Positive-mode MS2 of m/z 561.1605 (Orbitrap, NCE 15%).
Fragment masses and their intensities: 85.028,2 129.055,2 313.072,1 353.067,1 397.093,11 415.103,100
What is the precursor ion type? [M+H]+. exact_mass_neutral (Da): 560.1530. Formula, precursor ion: C27H29O13+. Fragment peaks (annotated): 415.103 C21H19O9+, 397.093 C21H17O8+. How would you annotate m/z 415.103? C21H19O9+. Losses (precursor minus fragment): C6H10O4 (an anhydro-deoxyhexose) to 415.103. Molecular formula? C27H28O13. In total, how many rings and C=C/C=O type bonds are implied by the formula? 14. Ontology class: Phenylpropanoids and polyketides > Flavonoids > Flavonoid glycosides. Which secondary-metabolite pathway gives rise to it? Shikimates and Phenylpropanoids / Flavonoids. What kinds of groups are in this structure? ketone, phenol, alcohol, glycoside, benzene ring. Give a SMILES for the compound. CC1OC(c2c(O)cc3oc(-c4ccc(O)cc4)cc(=O)c3c2O)C(OC2OC(C)C(O)C(O)C2O)C(O)C1=O.
